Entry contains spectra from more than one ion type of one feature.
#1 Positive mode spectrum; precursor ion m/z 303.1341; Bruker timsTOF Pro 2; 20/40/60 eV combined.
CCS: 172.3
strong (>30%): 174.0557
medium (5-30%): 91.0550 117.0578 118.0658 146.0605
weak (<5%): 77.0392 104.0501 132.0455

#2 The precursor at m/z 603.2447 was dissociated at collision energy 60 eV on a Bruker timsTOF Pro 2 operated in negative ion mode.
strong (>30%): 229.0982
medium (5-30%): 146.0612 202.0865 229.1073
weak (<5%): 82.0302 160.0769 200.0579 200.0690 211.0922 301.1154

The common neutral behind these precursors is 302.1268 from 303.1341 as [M+H]+, 302.1260 from 603.2447 as [2M-H]-.
- From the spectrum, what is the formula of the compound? C16H18N2O4
- Which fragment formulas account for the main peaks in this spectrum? from the [2M-H]- precursor, 229.0982 C13H13N2O2-; 202.0865 C12H12NO2-; 146.0612 C9H8NO-; 82.0302 C4H4NO-
- Molecular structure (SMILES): O=C(O)CCN(C(=O)c1ccc2c(c1)CCC(=O)N2)C1CC1
